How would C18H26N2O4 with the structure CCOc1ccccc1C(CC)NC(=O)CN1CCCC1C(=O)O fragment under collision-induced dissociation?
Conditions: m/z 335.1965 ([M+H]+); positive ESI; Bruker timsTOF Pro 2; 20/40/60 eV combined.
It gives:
> 77.0399/4 C6H5+
> 79.0558/3 C6H7+
> 91.0553/19 C7H7+
> 100.0767/5 C5H10NO+
> 107.0500/70 C7H7O+
> 127.0875/4 C6H11N2O+
> 128.0717/11 C6H10NO2+
> 134.0740/4 C9H10O+
> 135.0811/55 C9H11O+
> 163.1125/100 C11H15O+
> 173.0928/11 C7H13N2O3+
> 289.1918/3 C17H25N2O2+
CCS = 186.3
